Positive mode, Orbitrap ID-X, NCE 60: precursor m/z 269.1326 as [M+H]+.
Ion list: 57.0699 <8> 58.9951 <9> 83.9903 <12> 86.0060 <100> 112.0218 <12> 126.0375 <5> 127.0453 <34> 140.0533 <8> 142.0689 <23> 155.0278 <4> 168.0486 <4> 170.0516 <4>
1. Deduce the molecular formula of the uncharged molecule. C13H20N2O2S
2. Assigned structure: O=C(NCC1CCCO1)c1cnc(C(C)(C)C)s1
